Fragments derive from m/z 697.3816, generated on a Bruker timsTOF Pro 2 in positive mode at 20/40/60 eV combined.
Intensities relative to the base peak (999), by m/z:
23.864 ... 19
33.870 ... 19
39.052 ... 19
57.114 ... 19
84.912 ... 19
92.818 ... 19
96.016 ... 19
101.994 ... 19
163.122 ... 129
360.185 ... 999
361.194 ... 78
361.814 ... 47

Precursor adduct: [2M+Na]+
State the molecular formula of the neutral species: C18H25F2N3O
Molecule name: N-[1-(2,5-difluorophenyl)propyl]-[1,3'-bipyrrolidine]-1'-carboxamide
Enter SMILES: CCC(NC(=O)N1CCC(N2CCCC2)C1)c1cc(F)ccc1F
